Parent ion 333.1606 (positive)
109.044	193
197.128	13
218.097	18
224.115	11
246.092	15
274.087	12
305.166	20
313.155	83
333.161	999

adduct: [M+H]+
formula: C18H21FN2O3
diagnostic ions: 109.044 = fluorobenzyl
groups: amide; benzene ring; pyridine; aryl fluoride
smiles: Cc1cc(=O)c(OCc2ccccc2F)cn1CC(=O)NC(C)C
instrument: Orbitrap ID-X
collision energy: NCE 20%
